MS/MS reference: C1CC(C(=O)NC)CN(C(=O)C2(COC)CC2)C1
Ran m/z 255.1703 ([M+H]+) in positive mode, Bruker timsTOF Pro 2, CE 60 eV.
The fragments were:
67.054 ... 237 = C5H7+; 80.050 ... 497 = C5H6N+; 81.034 ... 238 = C5H5O+; 82.029 ... 381 = C4H4NO+; 82.066 ... 760 = C5H8N+; 84.081 ... 1000 = C5H10N+; 94.066 ... 507 = C6H8N+; 108.081 ... 487 = C7H10N+; 110.061 ... 319 = C6H8NO+; 136.077 ... 250 = C8H10NO+; 136.113 ... 316 = C9H14N+; 164.107 ... 585 = C10H14NO+
Collision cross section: 155.0
